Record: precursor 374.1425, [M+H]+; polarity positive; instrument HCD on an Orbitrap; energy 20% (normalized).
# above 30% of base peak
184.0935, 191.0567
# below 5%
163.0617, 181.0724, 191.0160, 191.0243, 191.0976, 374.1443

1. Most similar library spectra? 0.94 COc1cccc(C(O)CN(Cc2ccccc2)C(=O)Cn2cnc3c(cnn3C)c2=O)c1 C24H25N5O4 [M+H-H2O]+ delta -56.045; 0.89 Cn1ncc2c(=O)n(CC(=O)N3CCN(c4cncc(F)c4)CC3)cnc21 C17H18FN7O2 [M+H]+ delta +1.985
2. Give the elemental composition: C18H17F2N5O2
3. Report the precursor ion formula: C18H18F2N5O2+
4. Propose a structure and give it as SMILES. Cn1ncc2c(=O)n(CC(=O)N3CCC(c4c(F)cccc4F)C3)cnc21
